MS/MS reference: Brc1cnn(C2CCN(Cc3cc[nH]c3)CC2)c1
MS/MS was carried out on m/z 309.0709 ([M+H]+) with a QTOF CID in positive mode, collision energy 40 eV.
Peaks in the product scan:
[80.050,100]
[84.081,36]
[230.029,17]
CCS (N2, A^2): 162.7
